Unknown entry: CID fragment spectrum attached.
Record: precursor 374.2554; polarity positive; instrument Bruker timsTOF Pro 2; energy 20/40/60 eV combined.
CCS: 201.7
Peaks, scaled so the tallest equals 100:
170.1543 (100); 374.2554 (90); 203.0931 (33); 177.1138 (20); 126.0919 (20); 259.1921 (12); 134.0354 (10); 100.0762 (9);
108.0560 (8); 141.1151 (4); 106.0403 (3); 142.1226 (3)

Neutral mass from [M+H]+: 374.2554 - 1.0073 = 373.2481 Da.
Even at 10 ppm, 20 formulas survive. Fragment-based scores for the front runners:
C20H31N5O2 +0.9 ppm, 100%
C19H35NO6 +4.5 ppm, 94%
C18H30F3N5 +7.5 ppm, 94%
C20H31N5O2 was retained as the molecular formula: +0.9 ppm, RDBE 8, best fragment agreement.
Key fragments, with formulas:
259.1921 C15H23N4+, loss of C5H9NO2
203.0931 C10H11N4O+, loss of C10H21NO
177.1138 C9H13N4+, loss of C11H19NO2
170.1543 C10H20NO+, loss of C10H12N4O
126.0919 C7H12NO+, loss of C13H20N4O
100.0762 C5H10NO+, loss of C15H22N4O; methylene-morpholinium
Cleavage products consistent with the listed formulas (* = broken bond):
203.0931 *C(=O)Nc1ccc2nnc(C(C)C)n2c1
177.1138 *Nc1ccc2nnc(C(C)C)n2c1
170.1543 *C(C(CC)CC)N1CCOCC1
126.0919 *NC(=O)C(*)C(CC)CC
Confirmed: CCC(CC)C(C(=O)Nc1ccc2nnc(C(C)C)n2c1)N1CCOCC1 (C20H31N5O2).
